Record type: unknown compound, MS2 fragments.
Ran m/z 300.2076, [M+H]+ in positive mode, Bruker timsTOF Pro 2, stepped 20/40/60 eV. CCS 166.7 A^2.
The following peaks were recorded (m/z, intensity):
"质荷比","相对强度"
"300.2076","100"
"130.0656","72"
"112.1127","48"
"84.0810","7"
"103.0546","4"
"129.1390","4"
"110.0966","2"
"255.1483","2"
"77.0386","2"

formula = C18H25N3O
name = N-(1-ethylpiperidin-4-yl)-3-(1H-indol-3-yl)propanamide
smiles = CCN1CCC(NC(=O)CCc2c[nH]c3ccccc23)CC1
